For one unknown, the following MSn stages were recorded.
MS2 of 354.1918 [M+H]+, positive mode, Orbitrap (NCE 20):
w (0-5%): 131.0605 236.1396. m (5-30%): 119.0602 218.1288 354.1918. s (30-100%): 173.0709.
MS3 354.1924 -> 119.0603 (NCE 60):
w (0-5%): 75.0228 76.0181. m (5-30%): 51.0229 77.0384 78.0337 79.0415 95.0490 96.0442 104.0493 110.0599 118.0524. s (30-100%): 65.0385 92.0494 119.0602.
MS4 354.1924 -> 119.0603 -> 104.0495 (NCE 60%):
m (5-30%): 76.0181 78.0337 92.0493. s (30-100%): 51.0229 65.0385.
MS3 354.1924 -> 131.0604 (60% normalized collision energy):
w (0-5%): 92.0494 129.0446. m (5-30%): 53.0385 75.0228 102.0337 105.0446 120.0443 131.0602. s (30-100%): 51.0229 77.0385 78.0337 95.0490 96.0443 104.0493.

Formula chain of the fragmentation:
C19H24N5O2+ -(C12H17N3O2)-> C7H7N2+ -(HN)-> C7H6N+
C19H24N5O2+ -(C11H17N3O2)-> C8H7N2+
{"formula": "C19H23N5O2", "smiles": "O=C(CCn1ccc2cccnc21)NC1CC(Cn2cccn2)CC1O"}
